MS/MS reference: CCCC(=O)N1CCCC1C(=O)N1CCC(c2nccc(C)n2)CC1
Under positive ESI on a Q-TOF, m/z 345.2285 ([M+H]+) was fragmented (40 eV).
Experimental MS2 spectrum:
strong (>30%): 70.066
medium (5-30%): 178.134 140.107 168.102 161.108
weak (<5%): 176.119
CCS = 181.0
